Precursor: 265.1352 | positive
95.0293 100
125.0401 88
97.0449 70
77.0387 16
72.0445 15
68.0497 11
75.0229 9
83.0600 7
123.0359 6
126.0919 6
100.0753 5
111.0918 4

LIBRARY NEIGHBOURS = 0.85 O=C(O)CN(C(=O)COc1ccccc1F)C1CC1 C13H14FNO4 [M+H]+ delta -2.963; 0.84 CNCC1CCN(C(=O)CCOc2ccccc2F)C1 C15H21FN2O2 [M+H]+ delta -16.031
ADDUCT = [M+H]+
FORMULA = C14H17FN2O2
FRAGMENTS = 125.0401 C7H6FO+, 97.0449 C6H6F+, 95.0293 C6H4F+, 77.0387 C6H5+, 72.0445 C3H6NO+
GROUPS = amide; nitrile; benzene ring; aryl fluoride
SMILES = CCN(CC(C)C#N)C(=O)COc1ccc(F)cc1
INSTRUMENT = Bruker timsTOF Pro 2
COLLISION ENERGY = 40 eV
CCS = 161.2
